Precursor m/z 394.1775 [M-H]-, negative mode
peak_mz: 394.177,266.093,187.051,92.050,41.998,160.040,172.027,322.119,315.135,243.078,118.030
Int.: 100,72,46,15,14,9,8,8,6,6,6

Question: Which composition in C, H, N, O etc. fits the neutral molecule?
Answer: C22H25N3O4
Question: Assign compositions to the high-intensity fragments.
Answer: 266.093 C15H12N3O2-, 187.051 C10H7N2O2-, 160.040 C9H6NO2-, 92.050 C6H6N-, 41.998 CNO-
Question: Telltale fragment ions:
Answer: 41.998 = cyanate
Question: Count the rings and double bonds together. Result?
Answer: 12
Question: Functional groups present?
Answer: amide, benzene ring, pyridine
Question: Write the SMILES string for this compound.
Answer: CCOC1CC(NC(=O)c2cccc(NC(=O)c3cccnc3)c2)C12CCCO2
Question: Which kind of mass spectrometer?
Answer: Orbitrap ID-X
Question: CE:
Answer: merged NCE 20/45/60
